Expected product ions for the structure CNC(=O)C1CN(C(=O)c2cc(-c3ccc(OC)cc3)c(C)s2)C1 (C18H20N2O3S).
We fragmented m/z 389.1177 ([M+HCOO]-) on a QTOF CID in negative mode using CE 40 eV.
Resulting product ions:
m/z	norm. int.	assignment
187.023	17.9	C11H7OS-
188.029	100.0	C11H8OS-
203.054	76.9	C12H11OS-
CCS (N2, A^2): 258.1
